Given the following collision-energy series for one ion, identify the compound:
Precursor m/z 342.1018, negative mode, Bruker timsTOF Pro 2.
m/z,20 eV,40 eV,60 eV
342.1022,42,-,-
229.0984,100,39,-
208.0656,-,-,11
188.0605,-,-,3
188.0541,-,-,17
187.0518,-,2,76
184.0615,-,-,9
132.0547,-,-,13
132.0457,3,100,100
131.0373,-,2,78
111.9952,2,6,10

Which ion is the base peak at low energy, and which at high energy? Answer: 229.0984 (C13H13N2O2-) and 132.0457 (C8H6NO-), respectively.
Question: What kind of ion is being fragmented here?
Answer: [M-H]-
Question: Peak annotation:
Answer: 229.0984 C13H13N2O2-; 187.0518 C10H7N2O2-; 132.0457 C8H6NO-
Question: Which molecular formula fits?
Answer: C18H18ClN3O2
Question: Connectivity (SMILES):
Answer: Cc1ccc(C(=O)NCC2CC2)cc1NC(=O)c1ccncc1Cl
